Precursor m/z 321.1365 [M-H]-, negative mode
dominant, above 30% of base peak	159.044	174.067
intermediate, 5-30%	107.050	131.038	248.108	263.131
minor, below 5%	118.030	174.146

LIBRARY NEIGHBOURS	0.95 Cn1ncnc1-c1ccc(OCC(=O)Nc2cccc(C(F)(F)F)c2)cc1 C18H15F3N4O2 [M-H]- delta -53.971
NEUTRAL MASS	322.1430
CANDIDATE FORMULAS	C11H23F4N2O2P (+1.4 ppm), C18H18N4O2 (+2.5 ppm), C10H22N6O4S (+4.5 ppm), C15H28ClO3P (-8.3 ppm); 38 CHNOPSFCl formulas within 10 ppm
FORMULA	C18H18N4O2
FRAGMENTS	263.131 C16H15N4-, 174.067 C9H8N3O-, 118.030 C7H4NO-, 107.050 C7H7O-
SMILES	Cc1cccc(NC(=O)COc2ccc(-c3ncnn3C)cc2)c1
INSTRUMENT	Bruker timsTOF Pro 2
COLLISION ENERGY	40 eV
CCS	184.1
